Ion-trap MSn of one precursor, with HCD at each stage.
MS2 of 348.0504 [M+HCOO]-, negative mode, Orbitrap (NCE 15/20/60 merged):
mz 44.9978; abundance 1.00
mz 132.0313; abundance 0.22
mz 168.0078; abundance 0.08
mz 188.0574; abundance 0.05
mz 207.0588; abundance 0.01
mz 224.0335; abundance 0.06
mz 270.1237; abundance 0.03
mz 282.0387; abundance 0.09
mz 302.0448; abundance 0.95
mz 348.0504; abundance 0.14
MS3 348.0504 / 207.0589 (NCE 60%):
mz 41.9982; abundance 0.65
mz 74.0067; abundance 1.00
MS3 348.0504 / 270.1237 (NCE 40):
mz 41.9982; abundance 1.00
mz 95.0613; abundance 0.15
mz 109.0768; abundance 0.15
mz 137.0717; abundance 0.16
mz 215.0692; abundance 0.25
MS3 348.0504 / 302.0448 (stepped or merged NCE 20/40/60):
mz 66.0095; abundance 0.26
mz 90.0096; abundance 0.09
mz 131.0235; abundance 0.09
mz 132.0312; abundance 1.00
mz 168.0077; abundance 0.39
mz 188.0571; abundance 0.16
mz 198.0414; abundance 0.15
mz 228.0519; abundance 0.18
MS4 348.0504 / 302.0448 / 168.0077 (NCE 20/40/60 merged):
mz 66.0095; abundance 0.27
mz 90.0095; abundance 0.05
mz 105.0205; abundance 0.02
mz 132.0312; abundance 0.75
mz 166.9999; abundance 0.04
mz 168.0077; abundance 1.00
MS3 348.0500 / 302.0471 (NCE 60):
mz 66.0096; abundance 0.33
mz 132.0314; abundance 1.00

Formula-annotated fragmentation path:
C11H12ClFN5O5-, minus CH2O2 gives C10H10ClFN5O3-, minus C5H7FO3 gives C5H3ClN5-
{"formula": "C10H11ClFN5O3", "class": "Nucleosides, nucleotides, and analogues > Purine nucleosides > Purine 2-deoxyribonucleosides", "smiles": "Nc1nc(Cl)nc2c1ncn2C1OC(CO)C(O)C1F", "name": "Clofarabine"}
